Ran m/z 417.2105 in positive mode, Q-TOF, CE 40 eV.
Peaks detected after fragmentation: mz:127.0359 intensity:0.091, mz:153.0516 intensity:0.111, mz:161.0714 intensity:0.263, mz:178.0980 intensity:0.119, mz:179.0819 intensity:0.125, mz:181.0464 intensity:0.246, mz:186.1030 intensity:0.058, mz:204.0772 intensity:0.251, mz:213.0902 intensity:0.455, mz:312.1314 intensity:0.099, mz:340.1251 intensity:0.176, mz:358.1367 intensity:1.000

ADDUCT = [M+H]+
CANDIDATE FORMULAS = C22H26F2N4O2 (+2.0 ppm), C23H35Cl2FO (-4.0 ppm), C21H28N4O5 (-6.6 ppm); 109 CHNOPSFCl formulas within 10 ppm
FORMULA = C22H26F2N4O2
SMILES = CC(C)NC(=O)c1cnn2c1CC(CNC(=O)C1CC1c1c(F)cccc1F)CC2
